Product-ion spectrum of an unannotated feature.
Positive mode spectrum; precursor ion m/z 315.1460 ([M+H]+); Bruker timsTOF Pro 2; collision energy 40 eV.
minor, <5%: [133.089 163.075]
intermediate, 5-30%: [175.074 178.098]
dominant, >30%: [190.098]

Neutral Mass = 314.1379
Formula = C16H18N4O3
Smiles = Cc1nc2c(c(C)c1CNC(=O)Cc1ccco1)c(=O)[nH]n2C
